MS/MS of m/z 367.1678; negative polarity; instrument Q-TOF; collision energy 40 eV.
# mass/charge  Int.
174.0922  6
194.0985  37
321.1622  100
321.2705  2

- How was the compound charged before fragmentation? [M+HCOO]-
- Candidate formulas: C17H23FN2O3 (+1.0 ppm), C15H28FO4P (-4.1 ppm), C16H28ClFO3 (-4.7 ppm), C15H20F2N6 (-6.7 ppm), C15H22F4N2O (+8.6 ppm); 27 CHNOPSFCl formulas within 10 ppm
- Best-fit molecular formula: C17H23FN2O3
- Which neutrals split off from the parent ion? CH2O2 (formic acid from the adduct) to 321.1622
- 2D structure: CC(C)(C)C(=O)Nc1ccc(F)c(C(=O)NC2CCCOC2)c1
